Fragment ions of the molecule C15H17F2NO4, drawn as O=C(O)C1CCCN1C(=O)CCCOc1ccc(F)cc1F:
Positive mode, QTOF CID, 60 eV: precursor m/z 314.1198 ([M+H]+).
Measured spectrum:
- (68.050 4)
- (70.066 100)
- (83.029 7)
- (95.030 34)
- (101.020 80)
- (109.045 25)
- (110.017 6)
- (113.021 53)
- (114.056 19)
- (115.036 46)
- (116.071 19)
- (123.024 5)
- (127.036 11)
- (129.016 52)
- (129.052 4)
- (131.032 4)
- (143.032 44)
- (157.048 6)
- (184.098 7)
CCS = 169.2
